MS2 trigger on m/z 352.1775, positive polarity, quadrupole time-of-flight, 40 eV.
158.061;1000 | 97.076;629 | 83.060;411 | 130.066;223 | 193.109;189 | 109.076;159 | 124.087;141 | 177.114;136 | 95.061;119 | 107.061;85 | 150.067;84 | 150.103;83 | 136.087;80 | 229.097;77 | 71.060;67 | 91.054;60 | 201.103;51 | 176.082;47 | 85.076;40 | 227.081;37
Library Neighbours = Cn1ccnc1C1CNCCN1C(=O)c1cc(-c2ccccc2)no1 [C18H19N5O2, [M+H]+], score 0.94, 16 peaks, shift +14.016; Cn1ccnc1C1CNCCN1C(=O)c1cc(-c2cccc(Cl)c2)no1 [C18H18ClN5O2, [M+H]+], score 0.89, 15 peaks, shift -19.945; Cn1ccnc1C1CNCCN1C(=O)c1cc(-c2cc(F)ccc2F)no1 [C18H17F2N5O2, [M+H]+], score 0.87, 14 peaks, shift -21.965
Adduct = [M+H]+
Formula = C19H21N5O2
Smiles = n1ccn(C)c1C1CNCCN1C(=O)c1cc(-c2ccc(C)cc2)no1
